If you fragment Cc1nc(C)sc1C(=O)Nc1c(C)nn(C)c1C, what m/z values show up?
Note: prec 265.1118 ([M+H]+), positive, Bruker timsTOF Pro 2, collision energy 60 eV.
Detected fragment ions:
70.995 / 100%
73.011 / 7%
80.050 / 3% [C5H6N+]
83.060 / 8%
107.061 / 3% [C6H7N2+]
109.076 / 10% [C6H9N2+]
112.022 / 72% [C5H6NS+]
114.037 / 8% [C5H8NS+]
124.086 / 7% [C6H10N3+]
136.051 / 2% [C6H6N3O+]
137.058 / 3% [C6H7N3O+]
140.016 / 11% [C6H6NOS+]
152.082 / 4% [C7H10N3O+]
CCS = 165.9
